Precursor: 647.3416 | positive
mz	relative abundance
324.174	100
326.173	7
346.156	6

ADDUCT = [2M+H]+
FORMULA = C16H25N3O2S
PRECURSOR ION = C32H51N6O4S2+
FRAGMENTS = 324.174 C16H26N3O2S+
INSTRUMENT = Bruker timsTOF Pro 2
COLLISION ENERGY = 20 eV
CCS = 250.5
